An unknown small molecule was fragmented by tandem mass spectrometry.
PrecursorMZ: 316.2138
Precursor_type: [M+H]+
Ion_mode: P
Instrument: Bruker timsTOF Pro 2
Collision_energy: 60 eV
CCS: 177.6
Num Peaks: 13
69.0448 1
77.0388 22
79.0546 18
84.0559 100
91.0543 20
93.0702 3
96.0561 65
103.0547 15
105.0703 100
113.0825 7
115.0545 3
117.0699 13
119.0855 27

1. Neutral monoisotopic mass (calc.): 315.2059
2. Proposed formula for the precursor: C17H26N5O+
3. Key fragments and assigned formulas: 105.0703 C8H9+, 96.0561 C4H6N3+, 84.0559 C3H6N3+
4. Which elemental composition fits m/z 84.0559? C3H6N3+
5. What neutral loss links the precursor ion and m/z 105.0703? C9H17N5O
6. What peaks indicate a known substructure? 91.0543 = benzyl/tropylium; 77.0388 = phenyl
7. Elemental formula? C17H25N5O
8. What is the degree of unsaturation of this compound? 8
9. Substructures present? urea; benzene ring
10. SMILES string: Cc1ccccc1C(NC(=O)NCc1ncnn1C)C(C)(C)C
